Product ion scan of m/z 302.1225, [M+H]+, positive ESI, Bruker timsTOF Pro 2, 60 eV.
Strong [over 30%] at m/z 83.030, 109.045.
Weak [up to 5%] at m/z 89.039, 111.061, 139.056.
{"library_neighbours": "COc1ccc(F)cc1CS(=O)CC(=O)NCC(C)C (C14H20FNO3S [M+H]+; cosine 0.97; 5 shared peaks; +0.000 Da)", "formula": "C14H20FNO3S", "diagnostic_ions": "109.045 = fluorobenzyl", "groups": "amide; methoxy; benzene ring; aryl fluoride", "smiles": "CCCNC(=O)C(C)S(=O)Cc1cc(F)ccc1OC", "name": "2-[(5-fluoro-2-methoxyphenyl)methanesulfinyl]-N-propylpropanamide"}
